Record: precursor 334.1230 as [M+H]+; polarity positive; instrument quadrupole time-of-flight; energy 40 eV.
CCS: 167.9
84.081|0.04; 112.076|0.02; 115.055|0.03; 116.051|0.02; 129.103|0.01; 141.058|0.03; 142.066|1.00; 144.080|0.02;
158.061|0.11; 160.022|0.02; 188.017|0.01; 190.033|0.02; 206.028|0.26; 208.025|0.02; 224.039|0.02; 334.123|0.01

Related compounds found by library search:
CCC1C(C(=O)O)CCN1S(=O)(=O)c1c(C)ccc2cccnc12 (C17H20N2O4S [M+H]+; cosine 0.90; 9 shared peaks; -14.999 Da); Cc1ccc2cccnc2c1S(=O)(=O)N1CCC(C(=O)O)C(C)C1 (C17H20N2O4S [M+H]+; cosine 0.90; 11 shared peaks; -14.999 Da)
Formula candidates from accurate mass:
C16H19N3O3S (+3.0 ppm), C14H16FN7S (-4.4 ppm), C18H20ClNO3 (+7.7 ppm), C11H24ClNO8 (-10.0 ppm); 68 CHNOPSFCl formulas within 10 ppm
What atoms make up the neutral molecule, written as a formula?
C16H19N3O3S
Best-matching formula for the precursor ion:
C16H20N3O3S+
Indicative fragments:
84.081 = tetrahydropyridinium (piperidine type)
Ring/double-bond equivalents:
9
Please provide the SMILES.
Cc1ccc2cccnc2c1S(=O)(=O)N1CCCC(C(N)=O)C1
Compound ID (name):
1-[(7-methylquinolin-8-yl)sulfonyl]piperidine-3-carboxamide
